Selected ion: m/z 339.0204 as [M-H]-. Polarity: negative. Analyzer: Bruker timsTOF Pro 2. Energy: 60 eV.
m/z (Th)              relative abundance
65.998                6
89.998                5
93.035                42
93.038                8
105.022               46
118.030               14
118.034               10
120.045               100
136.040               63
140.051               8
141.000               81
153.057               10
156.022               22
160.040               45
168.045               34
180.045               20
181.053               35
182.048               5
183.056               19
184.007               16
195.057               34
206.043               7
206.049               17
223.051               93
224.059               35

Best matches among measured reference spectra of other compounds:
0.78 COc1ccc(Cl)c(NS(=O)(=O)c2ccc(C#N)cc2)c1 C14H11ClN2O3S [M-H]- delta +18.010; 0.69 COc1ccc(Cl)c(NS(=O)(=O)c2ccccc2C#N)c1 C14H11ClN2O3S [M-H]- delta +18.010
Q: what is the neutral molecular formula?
C14H13ClN2O4S
Structure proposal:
COc1ccc(Cl)c(NS(=O)(=O)c2ccc(C(N)=O)cc2)c1
